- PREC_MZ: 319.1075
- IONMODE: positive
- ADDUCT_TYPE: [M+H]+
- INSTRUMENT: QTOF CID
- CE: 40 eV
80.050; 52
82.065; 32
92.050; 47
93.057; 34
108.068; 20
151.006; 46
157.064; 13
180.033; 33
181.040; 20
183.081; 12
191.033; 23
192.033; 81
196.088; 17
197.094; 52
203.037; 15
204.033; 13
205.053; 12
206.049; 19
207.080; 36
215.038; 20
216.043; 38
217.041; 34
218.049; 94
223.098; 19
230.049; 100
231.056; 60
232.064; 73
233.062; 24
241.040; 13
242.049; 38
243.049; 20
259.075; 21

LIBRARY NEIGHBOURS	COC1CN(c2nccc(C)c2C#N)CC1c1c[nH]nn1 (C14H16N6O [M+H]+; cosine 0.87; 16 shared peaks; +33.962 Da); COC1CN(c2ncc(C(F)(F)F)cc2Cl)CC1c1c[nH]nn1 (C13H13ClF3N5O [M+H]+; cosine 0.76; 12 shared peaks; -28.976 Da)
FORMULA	C14H15ClN6O
FRAGMENTS	230.049 C12H9ClN3+, 218.049 C11H9ClN3+, 192.033 C9H7ClN3+
RDBE	10
SMILES	COC1CN(c2nc(C)c(C#N)cc2Cl)CC1c1c[nH]nn1
NAME	5-chloro-6-[(3S,4S)-3-methoxy-4-(1H-1,2,3-triazol-4-yl)pyrrolidin-1-yl]-2-methylpyridine-3-carbonitrile
